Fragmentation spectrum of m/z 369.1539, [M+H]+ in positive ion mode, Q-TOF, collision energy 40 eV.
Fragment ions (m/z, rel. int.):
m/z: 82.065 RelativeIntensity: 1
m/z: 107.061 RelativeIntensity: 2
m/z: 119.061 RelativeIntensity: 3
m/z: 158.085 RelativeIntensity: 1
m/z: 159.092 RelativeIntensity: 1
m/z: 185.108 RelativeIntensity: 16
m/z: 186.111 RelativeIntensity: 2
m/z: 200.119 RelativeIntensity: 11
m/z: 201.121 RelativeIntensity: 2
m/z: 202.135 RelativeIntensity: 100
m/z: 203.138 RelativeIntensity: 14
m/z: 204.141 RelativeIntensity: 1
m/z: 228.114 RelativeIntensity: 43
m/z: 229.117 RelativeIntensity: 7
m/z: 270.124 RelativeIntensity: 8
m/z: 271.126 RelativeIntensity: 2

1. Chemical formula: C17H19F3N4O2
2. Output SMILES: O=C(CC(=O)N1CCC(c2nc3ccccc3[nH]2)CC1)NCC(F)(F)F
3. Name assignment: 3-[4-(1H-1,3-benzodiazol-2-yl)piperidin-1-yl]-3-oxo-N-(2,2,2-trifluoroethyl)propanamide
